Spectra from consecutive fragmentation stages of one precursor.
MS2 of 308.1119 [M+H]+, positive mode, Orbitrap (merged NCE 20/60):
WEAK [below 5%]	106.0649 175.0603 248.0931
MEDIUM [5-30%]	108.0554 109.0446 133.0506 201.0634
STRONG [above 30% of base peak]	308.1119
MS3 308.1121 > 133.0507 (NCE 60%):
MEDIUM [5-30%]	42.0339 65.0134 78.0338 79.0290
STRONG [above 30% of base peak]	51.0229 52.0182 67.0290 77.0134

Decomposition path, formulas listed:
C14H13F3N5+ -(C8H8F3N)-> C6H5N4+
Neutral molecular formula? C14H12F3N5
Structure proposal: Cn1ncc2c(Nc3cccc(CC(F)(F)F)c3)ncnc21
